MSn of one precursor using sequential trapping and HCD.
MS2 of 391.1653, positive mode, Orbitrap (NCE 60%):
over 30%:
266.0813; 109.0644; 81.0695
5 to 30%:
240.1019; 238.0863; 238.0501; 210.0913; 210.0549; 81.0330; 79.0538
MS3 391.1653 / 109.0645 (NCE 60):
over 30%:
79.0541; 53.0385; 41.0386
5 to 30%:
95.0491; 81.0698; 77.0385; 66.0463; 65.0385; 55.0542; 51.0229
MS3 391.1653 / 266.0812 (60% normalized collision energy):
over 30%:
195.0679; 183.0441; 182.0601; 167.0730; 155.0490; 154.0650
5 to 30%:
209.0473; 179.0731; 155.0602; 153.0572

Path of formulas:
C23H23N2O4+, minus C16H14N2O3 gives C7H9O+
C23H23N2O4+, minus C7H11NO gives C16H12NO3+
What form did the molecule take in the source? [M+H]+
What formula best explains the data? C23H22N2O4
Compound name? 10-ETHYL-N-[1-(2-FURYL)-2-PROPANYL]-11-OXO-10,11-DIHYDRODIBENZO[B,F][1,4]OXAZEPINE-8-CARBOXAMIDE
Best-matching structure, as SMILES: CCN1C(=O)c2ccccc2Oc2ccc(C(=O)NC(C)Cc3ccco3)cc21
